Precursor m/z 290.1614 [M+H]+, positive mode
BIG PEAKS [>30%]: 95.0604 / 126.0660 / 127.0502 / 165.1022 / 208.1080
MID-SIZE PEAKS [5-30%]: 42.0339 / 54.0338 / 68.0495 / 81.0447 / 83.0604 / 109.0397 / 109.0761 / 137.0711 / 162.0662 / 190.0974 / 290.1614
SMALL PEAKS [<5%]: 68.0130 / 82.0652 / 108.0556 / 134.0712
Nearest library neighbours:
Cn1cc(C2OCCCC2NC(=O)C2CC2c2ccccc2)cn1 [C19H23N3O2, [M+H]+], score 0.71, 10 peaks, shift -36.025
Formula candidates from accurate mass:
C14H19N5O2 (+0.9 ppm), C9H22F3N5S (-2.3 ppm), C11H23ClF3N3 (+3.0 ppm), C9H20ClN9 (+3.8 ppm), C12H24N3O3P (-4.9 ppm); 7 CHNOPSFCl formulas within 5 ppm
What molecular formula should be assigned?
C14H19N5O2
Which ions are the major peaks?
208.1080 C10H14N3O2+, 190.0974 C10H12N3O+, 165.1022 C9H13N2O+, 137.0711 C7H9N2O+, 126.0660 C5H8N3O+, 109.0761 C6H9N2+, 109.0397 C5H5N2O+, 95.0604 C5H7N2+
What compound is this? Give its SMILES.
Cn1cnc(C(=O)NCC2(c3cnn(C)c3)CCCO2)c1
MS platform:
Orbitrap ID-X, MSn scans merged into one pseudo-MS2
CE:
merged NCE 15/20/40/60
